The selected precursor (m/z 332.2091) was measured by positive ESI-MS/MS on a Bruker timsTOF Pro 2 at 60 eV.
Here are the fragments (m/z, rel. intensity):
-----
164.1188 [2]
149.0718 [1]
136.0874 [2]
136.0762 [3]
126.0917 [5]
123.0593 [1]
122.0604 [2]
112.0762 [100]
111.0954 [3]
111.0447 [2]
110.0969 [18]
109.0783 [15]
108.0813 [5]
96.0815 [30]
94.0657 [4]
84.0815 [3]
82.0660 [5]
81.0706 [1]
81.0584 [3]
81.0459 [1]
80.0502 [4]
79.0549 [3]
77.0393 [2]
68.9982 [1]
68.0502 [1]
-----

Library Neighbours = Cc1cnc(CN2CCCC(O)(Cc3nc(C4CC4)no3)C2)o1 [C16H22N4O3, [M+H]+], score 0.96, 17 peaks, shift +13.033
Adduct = [M+H]+
Candidate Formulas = C17H25N5O2 (+3.0 ppm), C11H27F2N5O4 (-3.9 ppm), C14H29N5O2S (-7.2 ppm); 16 CHNOPSFCl formulas within 10 ppm
Formula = C17H25N5O2
Fragments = 112.0762 C6H10NO+; 110.0969 C7H12N+; 109.0783 C6H9N2+; 96.0815 C6H10N+; 82.0660 C5H8N+
Groups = alcohol, tertiary amine, piperidine, pyrazole
Smiles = Cn1nccc1CCN1CCCC(O)(Cc2nc(C3CC3)no2)C1
